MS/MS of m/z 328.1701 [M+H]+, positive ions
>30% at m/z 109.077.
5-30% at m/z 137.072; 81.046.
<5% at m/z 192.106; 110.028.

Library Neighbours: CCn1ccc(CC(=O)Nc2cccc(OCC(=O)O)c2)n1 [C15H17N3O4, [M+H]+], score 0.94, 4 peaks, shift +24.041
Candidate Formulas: C13H30NO4PS (-1.5 ppm), C15H25N3O3S (+3.5 ppm), C15H25F4NS (-4.8 ppm), C14H28Cl2FN3 (-4.9 ppm); 34 CHNOPSFCl formulas within 10 ppm
Formula: C15H25N3O3S
Fragments: 137.072 C7H9N2O+, 109.077 C6H9N2+, 81.046 C4H5N2+
Smiles: CCn1ccc(CC(=O)N2CCS(=O)(=O)CC2C(C)(C)C)n1
Instrument: Bruker timsTOF Pro 2
Collision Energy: 40 eV
